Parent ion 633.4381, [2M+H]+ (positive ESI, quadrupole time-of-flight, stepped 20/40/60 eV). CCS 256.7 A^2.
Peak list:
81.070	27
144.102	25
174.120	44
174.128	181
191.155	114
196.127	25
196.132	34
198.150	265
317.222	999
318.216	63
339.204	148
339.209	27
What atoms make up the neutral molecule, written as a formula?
C19H28N2O2
Precursor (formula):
C38H57N4O4+
Label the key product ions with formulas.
317.222 C19H29N2O2+, 198.150 C11H20NO2+, 174.128 C12H16N+
How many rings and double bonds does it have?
7
Resolved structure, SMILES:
CCC1CN(C)c2ccccc2CN1C(=O)C1CCC(O)CC1
